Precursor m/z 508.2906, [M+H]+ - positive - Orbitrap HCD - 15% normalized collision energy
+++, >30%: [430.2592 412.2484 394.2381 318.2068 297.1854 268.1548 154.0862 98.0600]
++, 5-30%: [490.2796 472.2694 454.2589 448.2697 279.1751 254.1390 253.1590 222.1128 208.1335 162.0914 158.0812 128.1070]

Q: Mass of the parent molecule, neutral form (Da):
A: 507.2832
Q: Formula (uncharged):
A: C27H41NO8
Q: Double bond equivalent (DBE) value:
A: 8
Q: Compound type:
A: Lipids and lipid-like molecules / Fatty Acyls
Q: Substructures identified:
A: ester, amide, alcohol, epoxide
Q: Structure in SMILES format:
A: CC(=O)OC(C)C=CC(=O)NC1CC(C)C(CC=C(C)C=CC2OC(C)(O)CC3(CO3)C2O)OC1C
